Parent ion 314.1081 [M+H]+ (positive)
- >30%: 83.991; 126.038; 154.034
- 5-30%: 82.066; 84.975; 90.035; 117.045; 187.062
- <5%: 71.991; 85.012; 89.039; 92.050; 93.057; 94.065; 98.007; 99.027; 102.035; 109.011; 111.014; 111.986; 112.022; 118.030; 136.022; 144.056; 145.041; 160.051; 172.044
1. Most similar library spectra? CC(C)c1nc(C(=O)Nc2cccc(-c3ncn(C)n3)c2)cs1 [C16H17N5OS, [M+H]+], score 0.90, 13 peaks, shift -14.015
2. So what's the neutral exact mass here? 313.0997
3. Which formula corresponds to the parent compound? C15H15N5OS
4. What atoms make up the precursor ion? C15H16N5OS+
5. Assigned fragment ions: 187.062 C9H7N4O+, 154.034 C7H8NOS+, 126.038 C6H8NS+, 90.035 C6H4N+, 83.991 C3H2NS+
6. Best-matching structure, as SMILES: [nH]1cnnc1-c1cccc(NC(=O)c2csc(C(C)C)n2)c1
7. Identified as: 2-(propan-2-yl)-N-[3-(4H-1,2,4-triazol-3-yl)phenyl]-1,3-thiazole-4-carboxamide
8. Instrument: Bruker timsTOF Pro 2
9. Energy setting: 60 eV
10. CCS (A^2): 183.7
